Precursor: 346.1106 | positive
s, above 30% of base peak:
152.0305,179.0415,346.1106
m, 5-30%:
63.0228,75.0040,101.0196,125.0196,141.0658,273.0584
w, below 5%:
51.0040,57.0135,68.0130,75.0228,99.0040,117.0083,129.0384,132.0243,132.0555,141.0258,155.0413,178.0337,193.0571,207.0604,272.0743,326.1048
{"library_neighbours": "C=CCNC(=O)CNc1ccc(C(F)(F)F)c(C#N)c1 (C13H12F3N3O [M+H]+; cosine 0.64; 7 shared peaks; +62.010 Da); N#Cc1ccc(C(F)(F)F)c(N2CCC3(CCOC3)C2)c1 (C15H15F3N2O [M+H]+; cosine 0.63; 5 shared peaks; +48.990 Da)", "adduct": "[M+H]+", "neutral_mass": "345.1037", "formula": "C16H13F2N5O2", "precursor_ion": "C16H14F2N5O2+", "fragments": "141.0658 C6H9N2O2+; 129.0384 C6H5F2N+", "rdbe": "12", "groups": "ester; methoxy; aniline nitrogen; benzene ring; pyrazole; pyrimidine; aryl fluoride", "name": "methyl 1-[6-(2,6-difluoroanilino)-4-pyrimidinyl]-5-methyl-1H-pyrazole-4-carboxylate", "smiles": "COC(=O)c1cnn(-c2cc(Nc3c(F)cccc3F)ncn2)c1C", "instrument": "Orbitrap ID-X, MSn scans merged into one pseudo-MS2", "collision_energy": "merged NCE 20/40/60"}
